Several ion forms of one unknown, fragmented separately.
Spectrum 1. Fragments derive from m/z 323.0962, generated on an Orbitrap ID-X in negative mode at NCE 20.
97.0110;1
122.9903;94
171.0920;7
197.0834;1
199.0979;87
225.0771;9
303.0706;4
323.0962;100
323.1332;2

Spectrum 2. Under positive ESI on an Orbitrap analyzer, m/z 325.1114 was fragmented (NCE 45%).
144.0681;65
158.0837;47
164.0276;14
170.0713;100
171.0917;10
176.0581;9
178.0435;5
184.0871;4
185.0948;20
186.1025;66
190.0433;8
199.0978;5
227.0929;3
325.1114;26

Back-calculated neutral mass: 324.1035 from 323.0962 as [M-H]-, 324.1041 from 325.1114 as [M+H]+.
Formula	C17H16N4OS
Fragments	from the [M+H]+ precursor, 186.1025 C11H12N3+, 185.0948 C11H11N3+, 170.0713 C10H8N3+, 158.0837 C10H10N2+, 144.0681 C9H8N2+
Smiles	C(=O)(Cc1cccs1)NN=C(C)c1ccc(-n2ccnc2)cc1
